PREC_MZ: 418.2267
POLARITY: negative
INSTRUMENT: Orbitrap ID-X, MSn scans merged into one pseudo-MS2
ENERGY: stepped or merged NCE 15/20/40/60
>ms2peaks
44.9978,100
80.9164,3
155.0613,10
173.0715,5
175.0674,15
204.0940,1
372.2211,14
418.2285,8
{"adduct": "[M+HCOO]-", "neutral_mass": "373.2278", "formula": "C20H28FN5O", "smiles": "CCCN1CCC(CNC(=O)NCc2ccc(-n3ccnc3C)c(F)c2)C1"}
